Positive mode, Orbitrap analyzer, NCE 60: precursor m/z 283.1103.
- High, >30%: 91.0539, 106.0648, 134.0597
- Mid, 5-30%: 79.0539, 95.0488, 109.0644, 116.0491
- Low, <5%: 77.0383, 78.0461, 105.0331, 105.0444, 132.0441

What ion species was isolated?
[M+H]+
So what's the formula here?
C13H18N2O3S
Canonical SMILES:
c1(NC)ccccc1C(=O)N(C)C1CCS(=O)(=O)C1
